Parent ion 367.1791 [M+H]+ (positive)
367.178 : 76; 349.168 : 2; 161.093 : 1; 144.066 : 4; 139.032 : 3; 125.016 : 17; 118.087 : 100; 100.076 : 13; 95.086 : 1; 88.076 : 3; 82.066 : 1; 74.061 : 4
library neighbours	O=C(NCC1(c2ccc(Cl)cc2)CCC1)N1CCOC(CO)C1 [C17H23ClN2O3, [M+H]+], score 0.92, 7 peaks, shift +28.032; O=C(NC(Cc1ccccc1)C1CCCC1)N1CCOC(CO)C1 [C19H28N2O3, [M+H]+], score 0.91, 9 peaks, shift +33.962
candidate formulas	C12H27ClN8OS (+0.3 ppm), C19H27ClN2O3 (+2.2 ppm), C12H24ClFN8O2 (+6.4 ppm); 65 CHNOPSFCl formulas within 10 ppm
formula	C19H27ClN2O3
precursor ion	C19H28ClN2O3+
fragments	125.016 C7H6Cl+; 118.087 C5H12NO2+; 100.076 C5H10NO+
diagnostic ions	125.016 = chlorobenzyl; 100.076 = methylene-morpholinium
smiles	O=C(NCC1(c2cccc(Cl)c2)CCCCC1)N1CCOC(CO)C1
instrument	Bruker timsTOF Pro 2
collision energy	stepped 20/40/60 eV
ccs	180.6
